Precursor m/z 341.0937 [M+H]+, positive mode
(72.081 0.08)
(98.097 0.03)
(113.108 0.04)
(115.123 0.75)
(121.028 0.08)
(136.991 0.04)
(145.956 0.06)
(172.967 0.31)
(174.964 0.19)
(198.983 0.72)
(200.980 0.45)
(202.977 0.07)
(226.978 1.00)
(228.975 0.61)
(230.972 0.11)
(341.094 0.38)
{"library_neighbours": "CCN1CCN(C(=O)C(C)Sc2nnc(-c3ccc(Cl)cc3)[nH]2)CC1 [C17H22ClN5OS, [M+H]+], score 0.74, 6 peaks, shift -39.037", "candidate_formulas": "C11H13FN8O2S (-0.6 ppm), C18H13FN2O4 (+1.4 ppm), C15H14F2N2O5 (-1.9 ppm), C15H18Cl2N4O (+1.9 ppm); 101 CHNOPSFCl formulas within 10 ppm", "formula": "C15H18Cl2N4O", "precursor_ion": "C15H19Cl2N4O+", "smiles": "CC1CN(C)CCN1C(=O)Cc1cn2cc(Cl)cc(Cl)c2n1", "instrument": "Bruker timsTOF Pro 2", "collision_energy": "20/40/60 eV combined", "ccs": "176.1"}
